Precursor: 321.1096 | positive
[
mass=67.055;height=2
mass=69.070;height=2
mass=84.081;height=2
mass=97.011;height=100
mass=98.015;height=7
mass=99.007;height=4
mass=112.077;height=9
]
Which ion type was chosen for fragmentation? [M+H]+. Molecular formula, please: C16H20N2OS2. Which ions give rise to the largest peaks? 112.077 C6H10NO+, 97.011 C5H5S+. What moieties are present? amide, primary amine, thiophene. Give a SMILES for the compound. NC1CCC(C(=O)N(Cc2cccs2)Cc2cccs2)C1. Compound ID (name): 3-amino-N,N-bis[(thiophen-2-yl)methyl]cyclopentane-1-carboxamide. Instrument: Bruker timsTOF Pro 2. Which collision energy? 40 eV. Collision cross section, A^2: 174.7.
